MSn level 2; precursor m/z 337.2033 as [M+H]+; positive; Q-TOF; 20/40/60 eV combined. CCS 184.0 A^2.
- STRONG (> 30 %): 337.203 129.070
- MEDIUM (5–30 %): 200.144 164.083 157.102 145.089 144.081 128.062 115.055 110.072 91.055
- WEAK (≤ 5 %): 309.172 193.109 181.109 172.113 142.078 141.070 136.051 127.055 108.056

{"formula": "C20H24N4O", "smiles": "Cn1cc(N2CCC(N3Cc4ccccc4C4(CCC4)C3)C2=O)cn1"}
